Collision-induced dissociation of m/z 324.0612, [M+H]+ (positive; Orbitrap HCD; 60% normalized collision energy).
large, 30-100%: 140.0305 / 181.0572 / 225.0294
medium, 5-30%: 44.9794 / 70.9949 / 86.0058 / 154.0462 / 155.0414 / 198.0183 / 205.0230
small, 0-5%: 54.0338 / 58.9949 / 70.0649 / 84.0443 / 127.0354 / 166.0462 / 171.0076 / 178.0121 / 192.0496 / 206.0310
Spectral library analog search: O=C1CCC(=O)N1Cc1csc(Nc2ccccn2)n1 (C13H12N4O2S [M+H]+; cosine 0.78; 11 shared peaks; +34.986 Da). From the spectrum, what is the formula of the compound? C14H11F2N3O2S. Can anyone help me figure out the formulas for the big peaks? 225.0294 C10H7F2N2S+; 205.0230 C10H6FN2S+; 86.0058 C3H4NS+. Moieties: imide; aniline nitrogen; benzene ring; thiazole; aryl fluoride. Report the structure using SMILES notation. O=C1CCC(=O)N1Cc1csc(Nc2c(F)cccc2F)n1.
